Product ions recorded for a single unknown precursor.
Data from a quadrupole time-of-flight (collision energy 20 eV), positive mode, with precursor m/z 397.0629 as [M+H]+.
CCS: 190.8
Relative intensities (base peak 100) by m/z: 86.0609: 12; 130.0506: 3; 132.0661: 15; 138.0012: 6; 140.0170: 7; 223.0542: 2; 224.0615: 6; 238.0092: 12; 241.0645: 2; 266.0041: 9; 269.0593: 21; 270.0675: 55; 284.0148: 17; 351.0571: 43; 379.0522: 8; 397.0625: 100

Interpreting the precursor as [M+H]+ gives M = 397.0629 - 1.0073, i.e. 396.0556 Da.
formula_candidates=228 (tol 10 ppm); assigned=C17H17ClN2O5S; error=+2.4 ppm; rdbe=10
Key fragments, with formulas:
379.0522 C17H16ClN2O4S+, loss of water (H2O)
351.0571 C16H16ClN2O3S+, loss of formic acid (or H2O + CO) (CH2O2)
269.0593 C11H13N2O4S+, loss of C6H5ClO
266.0041 C12H9ClNO2S+, loss of C5H9NO3
238.0092 C11H9ClNOS+, loss of C6H9NO4
140.0170 C6H6NOS+, loss of C11H12ClNO4
138.0012 C6H4NOS+, loss of C11H14ClNO4
132.0661 C5H10NO3+, loss of C12H8ClNO2S
86.0609 C4H8NO+, loss of C13H10ClNO4S
Fragment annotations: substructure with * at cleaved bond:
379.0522 *C(=O)C1COCCN1C(=O)Cc1csc(COc2ccc(Cl)cc2)n1
351.0571 *C1COCCN1C(=O)Cc1csc(COc2ccc(Cl)cc2)n1
269.0593 *Cc1nc(CC(=O)N2CCOCC2C(=O)O)cs1
266.0041 *C(=O)Cc1csc(COc2ccc(Cl)cc2)n1
Candidate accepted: O=C(O)C1COCCN1C(=O)Cc1csc(COc2ccc(Cl)cc2)n1, C17H17ClN2O5S.
